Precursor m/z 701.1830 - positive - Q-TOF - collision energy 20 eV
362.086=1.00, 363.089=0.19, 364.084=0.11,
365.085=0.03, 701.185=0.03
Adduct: [2M+Na]+
Neutral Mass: 339.0963
Formula: C16H21NO3S2
Fragments: 362.086 C16H21NNaO3S2+
